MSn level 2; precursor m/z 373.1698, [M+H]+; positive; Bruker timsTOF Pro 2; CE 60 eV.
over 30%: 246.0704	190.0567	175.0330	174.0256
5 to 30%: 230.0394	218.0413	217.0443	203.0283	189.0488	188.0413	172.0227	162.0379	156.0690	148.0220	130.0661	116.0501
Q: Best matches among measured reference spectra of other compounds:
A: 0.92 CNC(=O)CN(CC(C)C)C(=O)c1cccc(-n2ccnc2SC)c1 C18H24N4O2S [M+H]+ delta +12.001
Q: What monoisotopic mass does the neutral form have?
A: 372.1620
Q: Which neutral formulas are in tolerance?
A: C12H24N10S2 (-0.4 ppm), C19H24N4O2S (+1.4 ppm), C15H28Cl2F2N4 (-9.1 ppm), C18H23F3N2O3 (-9.5 ppm); 83 CHNOPSFCl formulas within 10 ppm
Q: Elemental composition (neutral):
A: C19H24N4O2S
Q: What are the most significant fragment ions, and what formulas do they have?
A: 246.0704 C12H12N3OS+, 190.0567 C10H10N2S+, 175.0330 C9H7N2S+, 174.0256 C9H6N2S+, 156.0690 C10H8N2+
Q: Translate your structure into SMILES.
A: C=C(CC)CN(CC(=O)NC)C(=O)c1cccc(-n2ccnc2SC)c1
